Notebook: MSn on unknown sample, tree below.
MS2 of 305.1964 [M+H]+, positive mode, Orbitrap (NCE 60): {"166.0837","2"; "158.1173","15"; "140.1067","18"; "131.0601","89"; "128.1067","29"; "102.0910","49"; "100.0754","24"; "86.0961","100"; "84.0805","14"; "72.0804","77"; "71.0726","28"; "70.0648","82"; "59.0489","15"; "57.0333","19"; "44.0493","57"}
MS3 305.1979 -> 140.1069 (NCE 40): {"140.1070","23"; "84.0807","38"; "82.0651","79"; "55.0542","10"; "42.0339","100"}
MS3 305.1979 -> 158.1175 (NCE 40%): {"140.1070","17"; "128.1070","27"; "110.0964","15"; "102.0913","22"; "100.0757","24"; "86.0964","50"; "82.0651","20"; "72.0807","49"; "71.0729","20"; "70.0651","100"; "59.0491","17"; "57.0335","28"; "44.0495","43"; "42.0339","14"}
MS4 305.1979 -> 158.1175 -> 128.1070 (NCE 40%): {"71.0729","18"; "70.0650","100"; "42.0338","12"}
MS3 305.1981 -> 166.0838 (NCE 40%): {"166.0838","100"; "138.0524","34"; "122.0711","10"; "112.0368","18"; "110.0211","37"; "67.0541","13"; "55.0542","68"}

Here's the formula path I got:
C16H25N4O2+ -(C8H11N3O)-> C8H14NO+
C16H25N4O2+ -(C8H9N3)-> C8H16NO2+ -(CH2O)-> C7H14NO+
- Molecular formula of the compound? C16H24N4O2
- Deduced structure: CC1COCC(CO)(CNCc2cccc3[nH]ncc23)N1C
